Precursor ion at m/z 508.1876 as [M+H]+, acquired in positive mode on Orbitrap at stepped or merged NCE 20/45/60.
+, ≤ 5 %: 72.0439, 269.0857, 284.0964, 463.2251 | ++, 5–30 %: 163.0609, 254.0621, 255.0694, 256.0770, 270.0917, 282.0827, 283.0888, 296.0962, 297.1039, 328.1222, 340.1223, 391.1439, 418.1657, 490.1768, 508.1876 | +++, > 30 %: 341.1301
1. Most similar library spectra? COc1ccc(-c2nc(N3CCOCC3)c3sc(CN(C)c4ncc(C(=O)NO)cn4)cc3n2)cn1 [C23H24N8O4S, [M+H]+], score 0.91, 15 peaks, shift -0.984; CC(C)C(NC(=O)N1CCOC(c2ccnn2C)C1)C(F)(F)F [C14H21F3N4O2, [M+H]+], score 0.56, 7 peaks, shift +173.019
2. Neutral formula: C23H25N9O3S
3. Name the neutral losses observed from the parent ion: H2O (water) to 490.1768
4. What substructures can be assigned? amide; pyridine; morpholine; thiophene; pyrimidine
5. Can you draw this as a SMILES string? n1c(-c2ccc(NC)nc2)nc(N2CCOCC2)c2sc(CN(C)c3ncc(C(=O)NO)cn3)cc12
